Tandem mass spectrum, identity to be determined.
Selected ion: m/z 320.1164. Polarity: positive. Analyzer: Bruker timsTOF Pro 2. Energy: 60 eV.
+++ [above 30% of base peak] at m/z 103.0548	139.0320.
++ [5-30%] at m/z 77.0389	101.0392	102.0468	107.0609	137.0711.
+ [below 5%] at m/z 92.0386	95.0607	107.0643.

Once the [M+H]+ adduct is accounted for, M = 320.1164 - 1.0073 = 319.1091 Da.
Accurate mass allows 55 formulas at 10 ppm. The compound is C16H18ClN3O2 (+1.2 ppm, 9 rings plus double bonds).
Product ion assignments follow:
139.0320 C8H8Cl+, loss of C8H11N3O2
137.0711 C7H9N2O+, loss of C9H10ClNO
107.0609 C6H7N2+, loss of C10H12ClNO2
103.0548 C8H7+, loss of C8H12ClN3O2
77.0389 C6H5+, loss of C10H14ClN3O2; phenyl
Spectrum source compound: CC(NC(=O)Cn1cc2c(n1)CCOC2)c1ccc(Cl)cc1, C16H18ClN3O2.
